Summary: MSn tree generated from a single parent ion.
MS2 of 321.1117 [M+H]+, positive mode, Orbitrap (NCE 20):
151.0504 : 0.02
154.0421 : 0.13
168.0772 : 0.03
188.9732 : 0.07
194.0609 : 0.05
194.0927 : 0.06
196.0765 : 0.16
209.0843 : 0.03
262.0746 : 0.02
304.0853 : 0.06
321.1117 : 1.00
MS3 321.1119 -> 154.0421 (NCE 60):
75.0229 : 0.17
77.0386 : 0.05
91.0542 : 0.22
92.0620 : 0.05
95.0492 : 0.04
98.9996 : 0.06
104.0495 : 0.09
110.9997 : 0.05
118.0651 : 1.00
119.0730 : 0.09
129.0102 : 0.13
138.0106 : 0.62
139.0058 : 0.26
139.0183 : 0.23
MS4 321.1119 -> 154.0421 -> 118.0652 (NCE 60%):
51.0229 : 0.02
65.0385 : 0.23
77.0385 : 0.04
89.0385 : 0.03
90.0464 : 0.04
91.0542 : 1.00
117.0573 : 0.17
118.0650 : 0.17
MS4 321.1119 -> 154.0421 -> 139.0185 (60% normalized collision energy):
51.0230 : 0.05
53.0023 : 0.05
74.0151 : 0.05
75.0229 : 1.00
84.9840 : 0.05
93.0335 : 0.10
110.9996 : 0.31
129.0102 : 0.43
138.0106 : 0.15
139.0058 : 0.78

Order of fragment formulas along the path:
C15H18ClN4O2+ -(C7H9N3O2)-> C8H9ClN+ -(ClH)-> C8H8N+
C15H18ClN4O2+ -(C7H9N3O2)-> C8H9ClN+ -(CH3)-> C7H6ClN+
What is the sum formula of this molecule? C15H17ClN4O2
Give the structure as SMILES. O=c1cc(CN2CCN(c3ccc(Cl)cc3)CC2)[nH]c(=O)[nH]1
